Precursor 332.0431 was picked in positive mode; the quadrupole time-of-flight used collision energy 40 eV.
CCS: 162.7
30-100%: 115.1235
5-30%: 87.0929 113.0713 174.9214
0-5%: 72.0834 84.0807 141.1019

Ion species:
[M+H]+
Monoisotopic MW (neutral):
331.0354
Assignment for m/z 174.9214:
C5H4BrS+
Lost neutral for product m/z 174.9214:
C7H15N3O
Assigned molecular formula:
C12H18BrN3OS
Notes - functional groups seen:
tertiary amine; urea; thiophene; aryl bromide
Proposed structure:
CN1CCCN(C(=O)NCc2cc(Br)cs2)CC1
